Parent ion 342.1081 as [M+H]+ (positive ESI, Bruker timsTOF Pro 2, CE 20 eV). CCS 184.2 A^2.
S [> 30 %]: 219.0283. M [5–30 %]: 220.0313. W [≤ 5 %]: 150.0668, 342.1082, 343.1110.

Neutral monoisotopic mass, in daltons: 341.0998
What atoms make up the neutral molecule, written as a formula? C18H16FN3OS
Main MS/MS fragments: 219.0283 C12H8FOS+
Identify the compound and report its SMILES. Cc1sc(C(=O)N(C)Cc2cnccn2)cc1-c1ccc(F)cc1
